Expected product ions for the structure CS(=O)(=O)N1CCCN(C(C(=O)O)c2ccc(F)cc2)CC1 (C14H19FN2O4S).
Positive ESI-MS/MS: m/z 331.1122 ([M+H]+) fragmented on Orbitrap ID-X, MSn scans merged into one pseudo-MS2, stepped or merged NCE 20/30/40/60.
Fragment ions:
++ (5 to 30%) at m/z 58.0650 [C3H8N+] 77.0384 [C6H5+] 95.0490 99.0915 [C5H11N2+] 109.0446 [C7H6F+] 285.1066 [C13H18FN2O2S+] 331.1115 [C14H20FN2O4S+].
+++ (over 30%) at m/z 97.0446 [C6H6F+] 101.1072 [C5H13N2+] 125.0395 [C7H6FO+] 153.0343 [C8H6FO2+] 179.0847 [C6H15N2O2S+].
